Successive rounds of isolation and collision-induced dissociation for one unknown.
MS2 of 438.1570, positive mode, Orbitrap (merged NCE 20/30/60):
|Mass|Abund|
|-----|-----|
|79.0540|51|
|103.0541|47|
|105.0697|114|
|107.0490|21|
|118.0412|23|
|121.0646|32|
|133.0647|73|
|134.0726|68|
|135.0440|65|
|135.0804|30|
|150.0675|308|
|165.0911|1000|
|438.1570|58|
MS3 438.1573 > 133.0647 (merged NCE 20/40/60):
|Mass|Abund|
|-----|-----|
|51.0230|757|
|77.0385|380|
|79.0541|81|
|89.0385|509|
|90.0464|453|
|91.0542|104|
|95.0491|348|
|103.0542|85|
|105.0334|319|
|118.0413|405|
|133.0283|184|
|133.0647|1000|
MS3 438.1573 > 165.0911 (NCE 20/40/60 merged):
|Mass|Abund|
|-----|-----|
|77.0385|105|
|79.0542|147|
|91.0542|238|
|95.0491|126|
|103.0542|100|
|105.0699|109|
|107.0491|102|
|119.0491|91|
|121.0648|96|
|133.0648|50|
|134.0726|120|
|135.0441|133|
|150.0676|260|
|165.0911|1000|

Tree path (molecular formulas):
C22H21FN5O4+ -(C13H12FN5O3)-> C9H9O+
C22H21FN5O4+ -(C12H8FN5O2)-> C10H13O2+
{"adduct": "[M+H]+", "formula": "C22H20FN5O4", "smiles": "COc1ccc(CCNc2ncc3c(=O)n(-c4cccc(F)c4)c(=O)[nH]c3n2)cc1OC"}
